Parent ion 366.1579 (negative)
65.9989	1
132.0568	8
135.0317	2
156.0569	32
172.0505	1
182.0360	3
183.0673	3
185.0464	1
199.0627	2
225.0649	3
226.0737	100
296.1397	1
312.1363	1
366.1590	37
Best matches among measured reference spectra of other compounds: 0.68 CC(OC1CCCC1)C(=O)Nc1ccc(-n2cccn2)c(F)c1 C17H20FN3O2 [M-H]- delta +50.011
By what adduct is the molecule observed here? [M-H]-
What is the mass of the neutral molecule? 367.1644
What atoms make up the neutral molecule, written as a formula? C19H21N5O3
Precursor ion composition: C19H20N5O3-
Peak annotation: 226.0737 C11H8N5O-
Proposed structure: n1c[nH]c(=O)c2cnn(-c3ccccc3NC(=O)C3CCOC3C(C)C)c12
Which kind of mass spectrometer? Bruker timsTOF Pro 2
Which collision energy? 40 eV
CCS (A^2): 187.4
